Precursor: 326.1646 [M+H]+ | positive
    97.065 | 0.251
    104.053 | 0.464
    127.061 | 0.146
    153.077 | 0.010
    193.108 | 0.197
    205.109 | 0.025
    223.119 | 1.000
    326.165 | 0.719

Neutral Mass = 325.1572
Formula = C14H23N5O2S
Precursor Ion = C14H24N5O2S+
Rdbe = 6
Instrument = Orbitrap ID-X
Collision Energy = NCE 20
